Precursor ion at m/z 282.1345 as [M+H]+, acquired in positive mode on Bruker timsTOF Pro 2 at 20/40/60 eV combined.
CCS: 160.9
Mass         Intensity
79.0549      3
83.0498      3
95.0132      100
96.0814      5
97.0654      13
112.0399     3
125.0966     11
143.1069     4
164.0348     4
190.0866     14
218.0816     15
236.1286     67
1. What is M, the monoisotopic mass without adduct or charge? 281.1263
2. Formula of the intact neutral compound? C14H19NO5
3. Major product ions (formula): 236.1286 C13H18NO3+; 218.0816 C12H12NO3+; 190.0866 C11H12NO2+; 164.0348 C8H6NO3+; 125.0966 C8H13O+; 97.0654 C6H9O+; 96.0814 C6H10N+; 95.0132 C5H3O2+
4. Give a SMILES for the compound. CCOC1CC(NC(=O)c2ccco2)(C(=O)O)C1(C)C
